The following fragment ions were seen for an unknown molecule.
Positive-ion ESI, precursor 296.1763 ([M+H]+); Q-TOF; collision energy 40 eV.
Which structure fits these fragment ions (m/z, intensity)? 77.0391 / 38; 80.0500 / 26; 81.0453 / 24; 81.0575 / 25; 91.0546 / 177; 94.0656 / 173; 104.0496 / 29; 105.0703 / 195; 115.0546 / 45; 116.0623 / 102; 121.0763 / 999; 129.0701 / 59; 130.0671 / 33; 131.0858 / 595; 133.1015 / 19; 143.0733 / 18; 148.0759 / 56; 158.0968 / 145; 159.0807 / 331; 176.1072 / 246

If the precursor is [M+H]+, then M = 296.1763 - 1.0073 = 295.1690 Da.
16 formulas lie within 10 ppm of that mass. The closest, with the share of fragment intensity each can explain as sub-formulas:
C18H21N3O +1.9 ppm, 98%
C15H22FN3O2 -2.0 ppm, 98%
C11H18FN9 +7.1 ppm, 79%
C15H25N3OS -9.5 ppm, 98%
Coverage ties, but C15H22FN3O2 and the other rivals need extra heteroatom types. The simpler C18H21N3O is right (+1.9 ppm; RDBE 10).
Main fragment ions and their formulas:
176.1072 C11H14NO+, loss of C7H8N2
159.0807 C11H11O+, loss of C7H11N3
158.0968 C11H12N+, loss of C7H10N2O
131.0858 C10H11+, loss of C8H11N3O
121.0763 C7H9N2+, loss of C11H13NO
116.0623 C9H8+, loss of C9H14N3O
105.0703 C8H9+, loss of C10H13N3O
94.0656 C6H8N+, loss of C12H14N2O
91.0546 C7H7+, loss of C11H15N3O; benzyl/tropylium
Solution: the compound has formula C18H21N3O and SMILES Cc1ccc(C2CC2)c(C(=O)NC2CCCc3cn[nH]c32)c1.
